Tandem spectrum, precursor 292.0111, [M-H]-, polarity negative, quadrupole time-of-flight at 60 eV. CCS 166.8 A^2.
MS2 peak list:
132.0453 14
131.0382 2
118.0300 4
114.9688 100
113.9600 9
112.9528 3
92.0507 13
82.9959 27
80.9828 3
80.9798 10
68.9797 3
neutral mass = 293.0180
precursor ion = C13H10NO3S2-
fragments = 132.0453 C8H6NO-; 114.9688 C4H3S2-; 82.9959 C4H3S-
formula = C13H11NO3S2
rdbe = 9
groups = carboxylic acid, amide, thioether, benzene ring, thiophene
smiles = O=C(CSc1cccs1)Nc1ccc(C(=O)O)cc1
name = 4-[2-(thiophen-2-ylsulfanyl)acetamido]benzoic acid
